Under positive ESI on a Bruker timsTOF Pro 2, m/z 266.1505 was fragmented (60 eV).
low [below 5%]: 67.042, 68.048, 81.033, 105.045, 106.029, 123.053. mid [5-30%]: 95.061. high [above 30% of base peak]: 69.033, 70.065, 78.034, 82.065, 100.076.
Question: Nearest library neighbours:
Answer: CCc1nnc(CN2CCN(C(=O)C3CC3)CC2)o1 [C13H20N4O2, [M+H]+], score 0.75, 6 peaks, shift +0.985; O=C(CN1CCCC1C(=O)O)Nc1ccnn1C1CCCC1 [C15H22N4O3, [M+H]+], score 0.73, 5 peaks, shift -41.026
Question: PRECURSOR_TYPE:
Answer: [M+H]+
Question: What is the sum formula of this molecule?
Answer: C13H19N3O3
Question: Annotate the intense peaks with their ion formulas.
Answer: 100.076 C5H10NO+; 78.034 C5H4N+; 69.033 C4H5O+
Question: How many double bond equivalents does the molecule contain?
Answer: 6
Question: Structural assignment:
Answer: O1CCC(NC(=O)C2CC2)(c2nc(CC)no2)CC1
